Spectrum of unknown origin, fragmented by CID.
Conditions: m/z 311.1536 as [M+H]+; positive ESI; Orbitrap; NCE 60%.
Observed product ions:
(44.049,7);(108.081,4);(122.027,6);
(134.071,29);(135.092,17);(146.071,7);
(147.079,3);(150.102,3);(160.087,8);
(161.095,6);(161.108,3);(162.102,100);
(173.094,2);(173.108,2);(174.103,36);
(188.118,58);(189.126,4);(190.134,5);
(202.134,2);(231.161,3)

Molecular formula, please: C14H22N4O2S. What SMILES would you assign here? CN(CC1CN(c2ncnc3c2CCCC3)C1)S(C)(=O)=O.
